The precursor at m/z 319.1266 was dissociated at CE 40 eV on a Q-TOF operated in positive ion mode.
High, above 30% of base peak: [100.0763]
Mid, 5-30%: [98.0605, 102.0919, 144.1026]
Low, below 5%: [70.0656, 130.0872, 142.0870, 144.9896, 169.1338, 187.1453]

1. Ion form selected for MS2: [M+H]+
2. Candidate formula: C12H22N4O2S2
3. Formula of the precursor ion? C12H23N4O2S2+
4. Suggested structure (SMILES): CSc1nnc(CN(C)CC(O)CN2CCOCC2)s1
5. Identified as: 1-[methyl({[5-(methylsulfanyl)-1,3,4-thiadiazol-2-yl]methyl})amino]-3-(morpholin-4-yl)propan-2-ol
